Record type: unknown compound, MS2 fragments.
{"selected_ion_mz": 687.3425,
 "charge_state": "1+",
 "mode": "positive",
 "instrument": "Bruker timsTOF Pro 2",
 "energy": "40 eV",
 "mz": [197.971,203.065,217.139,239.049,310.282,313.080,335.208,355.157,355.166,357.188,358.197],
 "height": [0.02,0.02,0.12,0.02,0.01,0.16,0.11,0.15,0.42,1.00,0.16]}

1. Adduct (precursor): [2M+Na]+
2. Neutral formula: C16H21FN6O
3. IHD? 9
4. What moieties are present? tertiary amine, urea, pyridine, piperazine, imidazole, aryl fluoride
5. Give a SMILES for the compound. CCN1CCN(C(=O)Nc2ccncc2F)CC1c1nccn1C
6. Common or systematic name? 4-ethyl-N-(3-fluoropyridin-4-yl)-3-(1-methyl-1H-imidazol-2-yl)piperazine-1-carboxamide
